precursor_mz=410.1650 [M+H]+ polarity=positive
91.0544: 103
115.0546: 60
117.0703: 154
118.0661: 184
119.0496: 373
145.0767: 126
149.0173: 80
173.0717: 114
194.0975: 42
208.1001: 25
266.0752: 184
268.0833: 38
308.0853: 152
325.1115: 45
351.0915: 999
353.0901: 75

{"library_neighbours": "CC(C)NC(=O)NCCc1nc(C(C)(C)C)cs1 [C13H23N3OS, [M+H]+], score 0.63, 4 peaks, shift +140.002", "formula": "C21H23N5O2S", "smiles": "Cc1cccc(-c2nnc(SCC(=O)NC(=O)NC(C)C)n2-c2ccccc2)c1", "name": "1-(2-{[5-(3-methylphenyl)-4-phenyl-4H-1,2,4-triazol-3-yl]sulfanyl}acetyl)-3-(propan-2-yl)urea", "instrument": "Bruker timsTOF Pro 2", "collision_energy": "20/40/60 eV combined", "ccs": "205.0"}
